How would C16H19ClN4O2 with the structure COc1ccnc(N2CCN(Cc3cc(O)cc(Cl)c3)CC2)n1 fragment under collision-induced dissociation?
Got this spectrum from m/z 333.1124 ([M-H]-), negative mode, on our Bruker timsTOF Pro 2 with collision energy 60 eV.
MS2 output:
| m/z | rel. int. |
|---|---|
| 140.0032 | 999 |
| 134.0357 | 745 |
| 136.0521 | 473 |
| 110.0360 | 388 |
| 122.0358 | 250 |
| 95.0257 | 161 |
| 148.0393 | 144 |
| 151.9911 | 100 |
| 132.0455 | 89 |
| 150.0659 | 80 |
| 105.0701 | 69 |
| 124.0524 | 68 |
| 121.0289 | 66 |
| 81.0465 | 65 |
| 92.0256 | 59 |
| 175.0597 | 55 |
| 154.0070 | 44 |
| 171.0567 | 42 |
| 212.0495 | 41 |
CCS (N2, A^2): 189.6
